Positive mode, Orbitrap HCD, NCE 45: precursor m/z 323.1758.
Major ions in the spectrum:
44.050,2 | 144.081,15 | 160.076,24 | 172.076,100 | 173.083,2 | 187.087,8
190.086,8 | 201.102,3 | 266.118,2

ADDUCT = [M+H]+
NEUTRAL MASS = 322.1681
FORMULA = C20H22N2O2
PRECURSOR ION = C20H23N2O2+
FRAGMENTS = 201.102 C12H13N2O+; 187.087 C11H11N2O+; 172.076 C11H10NO+; 160.076 C10H10NO+; 144.081 C10H10N+
SMILES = Cc1ccc2[nH]c(CNCCCOc3ccccc3)cc(=O)c2c1
